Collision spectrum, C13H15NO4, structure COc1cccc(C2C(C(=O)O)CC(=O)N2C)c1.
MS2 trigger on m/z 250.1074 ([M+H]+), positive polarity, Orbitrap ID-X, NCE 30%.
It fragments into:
>30% at m/z 147.0803 [C10H11O+],172.0970,173.0598 [C11H9O2+].
5-30% at m/z 112.0755,145.0648 [C10H9O+],154.0861,175.0754 [C11H11O2+],232.0972 [C13H14NO3+].
